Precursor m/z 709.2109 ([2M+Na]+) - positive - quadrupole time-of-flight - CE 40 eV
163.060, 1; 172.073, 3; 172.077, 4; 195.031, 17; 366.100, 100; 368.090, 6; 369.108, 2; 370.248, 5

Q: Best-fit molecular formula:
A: C16H17N5O2S
Q: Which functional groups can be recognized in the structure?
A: amide, thioether, benzene ring
Q: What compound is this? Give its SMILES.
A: Cc1nnc(SC(C)c2ncc(-c3ccccc3)o2)n1CC(N)=O
